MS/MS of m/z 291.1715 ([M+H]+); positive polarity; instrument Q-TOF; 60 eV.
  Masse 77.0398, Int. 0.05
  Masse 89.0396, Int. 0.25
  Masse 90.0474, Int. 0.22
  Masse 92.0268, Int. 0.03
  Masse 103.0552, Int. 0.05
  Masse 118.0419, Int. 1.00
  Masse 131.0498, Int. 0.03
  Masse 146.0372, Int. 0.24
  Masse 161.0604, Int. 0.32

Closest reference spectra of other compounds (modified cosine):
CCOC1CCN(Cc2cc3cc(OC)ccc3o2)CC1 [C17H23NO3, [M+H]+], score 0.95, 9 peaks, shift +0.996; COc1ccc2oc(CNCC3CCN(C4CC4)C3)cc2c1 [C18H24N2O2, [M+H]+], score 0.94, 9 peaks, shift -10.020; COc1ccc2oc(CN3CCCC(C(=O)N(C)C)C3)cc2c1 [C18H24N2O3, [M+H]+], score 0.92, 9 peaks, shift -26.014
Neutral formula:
C16H22N2O3
Give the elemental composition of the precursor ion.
C16H23N2O3+
Top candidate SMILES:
COc1cccc2cc(CNC(C(N)=O)C(C)(C)C)oc12
What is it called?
2-{[(7-methoxy-1-benzofuran-2-yl)methyl]amino}-3,3-dimethylbutanamide
